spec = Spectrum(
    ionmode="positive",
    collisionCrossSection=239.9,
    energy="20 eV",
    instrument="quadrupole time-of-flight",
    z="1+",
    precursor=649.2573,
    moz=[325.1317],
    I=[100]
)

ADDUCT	[2M+H]+
FORMULA	C16H21ClN2O3
FRAGMENTS	325.1317 C16H22ClN2O3+
RDBE	7
